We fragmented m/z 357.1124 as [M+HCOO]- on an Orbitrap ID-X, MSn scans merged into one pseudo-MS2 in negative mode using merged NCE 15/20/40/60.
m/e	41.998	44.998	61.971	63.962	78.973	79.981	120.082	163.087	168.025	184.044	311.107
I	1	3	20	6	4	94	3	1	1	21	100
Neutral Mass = 312.1144
Candidate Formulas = C14H20N2O4S (-0.6 ppm), C12H14F2N6O2 (-1.4 ppm), C9H21ClN6O2S (+2.2 ppm), C13H18FN4O2P (-3.0 ppm); 24 CHNOPSFCl formulas within 5 ppm
Formula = C14H20N2O4S
Fragments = 311.107 C14H19N2O4S-, 184.044 C8H10NO2S-, 79.981 H2NO2S-
Smiles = Cc1cc(S(N)(=O)=O)cc(C(=O)NCC2CCCO2)c1C
